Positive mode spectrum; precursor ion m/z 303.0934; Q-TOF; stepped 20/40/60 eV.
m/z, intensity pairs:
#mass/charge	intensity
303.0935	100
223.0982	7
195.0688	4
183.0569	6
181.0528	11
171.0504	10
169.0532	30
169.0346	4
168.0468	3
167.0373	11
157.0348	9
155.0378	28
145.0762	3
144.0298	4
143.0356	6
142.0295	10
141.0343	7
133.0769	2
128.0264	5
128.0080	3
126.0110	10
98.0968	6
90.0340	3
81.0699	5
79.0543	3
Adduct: [M+H]+
Candidate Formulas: C13H19ClN2O2S (+1.8 ppm), C11H15FN4O3S (+4.1 ppm), C13H13F3N2O3 (-5.6 ppm), C13H16ClFN2O3 (+9.2 ppm), C16H15FN2OS (-9.2 ppm); 55 CHNOPSFCl formulas within 10 ppm
Formula: C13H19ClN2O2S
Precursor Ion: C13H20ClN2O2S+
Fragments: 181.0528 C9H10ClN2+, 169.0532 C8H10ClN2+, 167.0373 C8H8ClN2+, 155.0378 C7H8ClN2+, 126.0110 C6H5ClN+
Groups: sulfone, pyridine, piperidine, aryl chloride
Smiles: Cc1ccnc(N2CCCC(CS(C)(=O)=O)C2)c1Cl
